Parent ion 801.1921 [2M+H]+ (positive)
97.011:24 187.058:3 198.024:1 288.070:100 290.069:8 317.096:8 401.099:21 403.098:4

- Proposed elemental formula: C20H20N2O3S2
- Compound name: 5-(benzylsulfamoyl)-2-methyl-N-[(thiophen-2-yl)methyl]benzamide
- Which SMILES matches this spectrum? Cc1ccc(S(=O)(=O)NCc2ccccc2)cc1C(=O)NCc1cccs1
- Instrument: Bruker timsTOF Pro 2
- Collision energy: 40 eV
- Collision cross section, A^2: 252.4
